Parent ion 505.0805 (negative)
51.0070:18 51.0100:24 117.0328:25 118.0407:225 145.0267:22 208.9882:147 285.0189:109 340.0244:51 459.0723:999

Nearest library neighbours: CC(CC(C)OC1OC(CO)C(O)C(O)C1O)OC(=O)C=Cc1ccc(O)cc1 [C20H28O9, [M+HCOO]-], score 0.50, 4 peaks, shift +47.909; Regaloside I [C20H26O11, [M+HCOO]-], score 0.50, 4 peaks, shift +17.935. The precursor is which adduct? [M+HCOO]-. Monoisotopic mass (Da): 460.0817. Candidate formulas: C21H15F3N4O3S (+1.3 ppm), C12H26FO13PS (+1.6 ppm), C19H18ClN6O4P (+1.6 ppm), C20H14F2N4O7 (-1.6 ppm), C18H28Cl2FO4PS (+3.5 ppm); 209 CHNOPSFCl formulas within 5 ppm. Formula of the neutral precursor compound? C21H15F3N4O3S. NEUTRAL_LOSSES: CH2O2 (formic acid from the adduct) to 459.0723. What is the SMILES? O=C(NCc1ccc(S(=O)(=O)c2cccc(C(F)(F)F)c2)cc1)c1cnc2[nH]ncc2c1. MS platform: Orbitrap ID-X, MSn scans merged into one pseudo-MS2. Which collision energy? stepped or merged NCE 15/20/40/60.
